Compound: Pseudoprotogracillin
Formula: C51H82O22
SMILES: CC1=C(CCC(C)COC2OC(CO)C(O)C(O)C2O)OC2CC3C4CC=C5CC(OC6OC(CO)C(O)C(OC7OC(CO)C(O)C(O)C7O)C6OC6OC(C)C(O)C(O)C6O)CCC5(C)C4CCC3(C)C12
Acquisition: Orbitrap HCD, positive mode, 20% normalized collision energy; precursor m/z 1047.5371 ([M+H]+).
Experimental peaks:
# INTENSE
85.0280 [C4H5O2+] / 129.0543 [C6H9O3+] / 147.0649 [C6H11O4+] / 271.2059 / 397.3103 / 415.3210
# MODERATE
253.1951 / 309.1184
